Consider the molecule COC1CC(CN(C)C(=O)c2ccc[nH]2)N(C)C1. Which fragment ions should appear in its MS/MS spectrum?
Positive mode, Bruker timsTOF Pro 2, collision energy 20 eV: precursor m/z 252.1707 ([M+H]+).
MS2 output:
96.0819,9
127.1239,5
128.1076,96
159.1497,100
185.1295,4
220.1453,3
252.1711,89
